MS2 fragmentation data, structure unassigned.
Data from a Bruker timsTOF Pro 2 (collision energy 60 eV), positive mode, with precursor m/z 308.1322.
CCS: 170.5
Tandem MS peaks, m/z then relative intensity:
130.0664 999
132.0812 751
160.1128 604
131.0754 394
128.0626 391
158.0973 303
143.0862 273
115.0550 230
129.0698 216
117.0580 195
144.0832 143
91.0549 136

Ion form [M+H]+; neutral M computed as 308.1322 - 1.0073 = 307.1249.
Mass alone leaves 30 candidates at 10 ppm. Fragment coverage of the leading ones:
C14H15F2N5O +1.5 ppm, 100%
C16H21NO3S +2.3 ppm, 100%
C14H18FN5S -5.8 ppm, 100%
C16H18FNO4 +9.6 ppm, 100%
Coverage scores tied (C16H21NO3S, C14H15F2N5O); formula set to C16H21NO3S (+2.3 ppm, RDBE 7).
Key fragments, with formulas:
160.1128 C11H14N+, loss of C5H8O3S
158.0973 C11H12N+, loss of C5H10O3S
143.0862 C11H11+, loss of C5H11NO3S
132.0812 C9H10N+, loss of C7H12O3S
130.0664 C9H8N+, loss of C7H14O3S
129.0698 C10H9+, loss of C6H13NO3S
128.0626 C10H8+, loss of C6H14NO3S
117.0580 C8H7N+, loss of C8H15O3S
115.0550 C9H7+, loss of C7H15NO3S
Taken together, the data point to O=C(CC1CS(=O)(=O)C1)N1Cc2ccccc2CC1CC (C16H21NO3S).
